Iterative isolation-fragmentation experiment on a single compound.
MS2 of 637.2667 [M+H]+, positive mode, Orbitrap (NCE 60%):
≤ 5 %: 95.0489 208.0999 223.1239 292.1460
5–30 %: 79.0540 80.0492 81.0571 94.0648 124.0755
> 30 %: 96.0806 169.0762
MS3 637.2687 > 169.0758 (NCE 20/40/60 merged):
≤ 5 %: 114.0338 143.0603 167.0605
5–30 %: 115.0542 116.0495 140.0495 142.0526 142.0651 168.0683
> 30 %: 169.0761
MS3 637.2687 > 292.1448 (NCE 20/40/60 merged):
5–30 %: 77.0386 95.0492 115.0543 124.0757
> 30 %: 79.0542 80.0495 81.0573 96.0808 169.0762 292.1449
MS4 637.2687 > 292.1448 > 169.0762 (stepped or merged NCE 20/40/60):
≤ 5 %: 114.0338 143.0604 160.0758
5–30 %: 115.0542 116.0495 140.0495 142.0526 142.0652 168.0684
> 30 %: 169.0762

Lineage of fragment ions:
C32H36F3N8OS+ -(C14H18F3N5S)-> C18H18N3O+ -(C7H9NO)-> C11H9N2+
Neutral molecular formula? C32H35F3N8OS. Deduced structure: C1CN(Cc2ccc3c(cc(C#N)n3CC34CC(NC=O)(C3)C4)c2C)CCC1Nc1nc(NC)nc2sc(CC(F)(F)F)cc12.
